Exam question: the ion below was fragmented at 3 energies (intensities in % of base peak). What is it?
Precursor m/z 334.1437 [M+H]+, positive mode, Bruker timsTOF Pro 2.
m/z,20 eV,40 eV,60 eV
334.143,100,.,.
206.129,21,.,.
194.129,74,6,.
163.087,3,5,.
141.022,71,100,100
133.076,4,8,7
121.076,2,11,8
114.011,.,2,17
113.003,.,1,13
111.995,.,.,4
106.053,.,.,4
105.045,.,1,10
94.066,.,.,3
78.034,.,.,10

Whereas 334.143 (C16H21ClN5O+) is the most intense fragment under gentle conditions, 141.022 (C6H6ClN2+) prevails under harsh ones.
Fragments: 206.129 C11H16N3O+, 194.129 C10H16N3O+, 141.022 C6H6ClN2+, 121.076 C7H9N2+, 114.011 C5H5ClN+, 105.045 C6H5N2+
Formula: C16H20ClN5O
Smiles: C(Nc1ccncc1Cl)C1CCC(=O)N(C)C1c1cnn(C)c1
